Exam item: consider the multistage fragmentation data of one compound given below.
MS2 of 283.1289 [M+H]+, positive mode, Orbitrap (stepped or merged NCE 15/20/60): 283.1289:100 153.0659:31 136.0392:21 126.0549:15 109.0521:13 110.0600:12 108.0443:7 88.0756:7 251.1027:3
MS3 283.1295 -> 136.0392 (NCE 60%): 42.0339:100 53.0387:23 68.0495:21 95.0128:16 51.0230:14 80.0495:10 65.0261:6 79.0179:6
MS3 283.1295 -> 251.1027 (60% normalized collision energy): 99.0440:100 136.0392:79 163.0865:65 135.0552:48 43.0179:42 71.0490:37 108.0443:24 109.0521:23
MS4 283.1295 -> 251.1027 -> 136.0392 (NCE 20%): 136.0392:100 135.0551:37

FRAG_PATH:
C13H19N2O5+ -(C6H13NO3)-> C7H6NO2+
C13H19N2O5+ -(CH4O)-> C12H15N2O4+ -(C5H9NO2)-> C7H6NO2+
Formula	C13H18N2O5
Smiles	COCC(C)(CC(=O)O)NC(=O)c1ccc(=O)n(C)c1
